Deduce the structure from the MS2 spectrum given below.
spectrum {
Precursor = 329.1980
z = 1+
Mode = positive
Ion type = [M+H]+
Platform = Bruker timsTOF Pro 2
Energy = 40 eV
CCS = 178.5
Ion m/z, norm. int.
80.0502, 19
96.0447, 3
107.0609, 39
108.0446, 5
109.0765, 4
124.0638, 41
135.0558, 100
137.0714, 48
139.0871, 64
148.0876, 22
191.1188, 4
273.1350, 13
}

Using [M+H]+, the arithmetic 329.1980 - 1.0073 gives 328.1907 Da for M.
At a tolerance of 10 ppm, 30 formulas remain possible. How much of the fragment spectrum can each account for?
C15H25FN4O3 -1.1 ppm, 91%
C18H24N4O2 +2.4 ppm, 91%
C16H29N2O3P -2.6 ppm, 90%
C11H21FN10O +7.1 ppm, 91%
C15H28N4O2S -7.8 ppm, 91%
Tied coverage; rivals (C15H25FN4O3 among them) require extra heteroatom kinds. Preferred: C18H24N4O2, +2.4 ppm, RDBE 9.
Fragment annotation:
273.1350 C14H17N4O2+, loss of C4H8
148.0876 C8H10N3+, loss of C10H15NO2
139.0871 C7H11N2O+, loss of C11H14N2O
137.0714 C7H9N2O+, loss of C11H16N2O
135.0558 C7H7N2O+, loss of C11H18N2O
124.0638 C6H8N2O+, loss of C12H17N2O
108.0446 C6H6NO+, loss of C12H19N3O
107.0609 C6H7N2+, loss of C12H18N2O2
80.0502 C5H6N+, loss of C13H19N3O2
Fragment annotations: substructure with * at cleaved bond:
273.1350 *n1ncc(C(=O)N(C)c2ccc(OC)nc2)c1C1CC1
139.0871 *N(C)c1ccc(OC)nc1
137.0714 *N(C)c1ccc(OC)nc1
135.0558 *N(C)c1ccc(OC)nc1
Assigned: 1-(butan-2-yl)-5-cyclopropyl-N-(6-methoxypyridin-3-yl)-N-methyl-1H-pyrazole-4-carboxamide / C18H24N4O2 / CCC(C)n1ncc(C(=O)N(C)c2ccc(OC)nc2)c1C1CC1
